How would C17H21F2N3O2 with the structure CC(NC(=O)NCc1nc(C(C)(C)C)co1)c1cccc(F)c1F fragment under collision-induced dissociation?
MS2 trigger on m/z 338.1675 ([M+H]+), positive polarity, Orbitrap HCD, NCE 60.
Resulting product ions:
54.034/75
57.070/42
91.054/8
110.096/100
121.045/9
126.091/11
138.091/54
141.051/38
